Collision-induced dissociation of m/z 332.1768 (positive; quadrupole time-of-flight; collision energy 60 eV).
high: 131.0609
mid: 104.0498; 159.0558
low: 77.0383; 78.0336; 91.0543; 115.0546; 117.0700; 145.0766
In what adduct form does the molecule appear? [M+H]+. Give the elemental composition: C21H21N3O. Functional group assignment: amide, benzene ring, pyridine. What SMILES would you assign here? c1cccc2c1CCC2N(C(=O)Cc1c[nH]c2ncccc12)C1CC1.
